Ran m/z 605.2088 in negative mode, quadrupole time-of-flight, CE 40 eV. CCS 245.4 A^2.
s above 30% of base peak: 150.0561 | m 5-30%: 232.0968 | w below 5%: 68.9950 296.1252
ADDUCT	[2M-H]-
FORMULA	C14H16F3NO3
FRAGMENTS	150.0561 C8H8NO2-
SMILES	COc1ccc(C(=O)N2CCC(O)(C(F)(F)F)CC2)cc1
